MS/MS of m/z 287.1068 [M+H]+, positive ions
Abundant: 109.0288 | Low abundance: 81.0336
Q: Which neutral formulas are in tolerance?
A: C12H18N2O4S (+2.8 ppm), C9H17ClF2N4O2 (-4.5 ppm), C9H16F2N2O6 (+6.6 ppm); 41 CHNOPSFCl formulas within 10 ppm
Q: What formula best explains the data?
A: C12H18N2O4S
Q: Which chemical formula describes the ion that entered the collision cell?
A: C12H19N2O4S+
Q: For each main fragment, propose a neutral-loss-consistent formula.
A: 109.0288 C6H5O2+
Q: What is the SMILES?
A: Cc1occc1C(=O)N1CCC(NS(C)(=O)=O)CC1
Q: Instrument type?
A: Bruker timsTOF Pro 2
Q: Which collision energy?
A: 60 eV
Q: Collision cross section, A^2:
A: 161.2
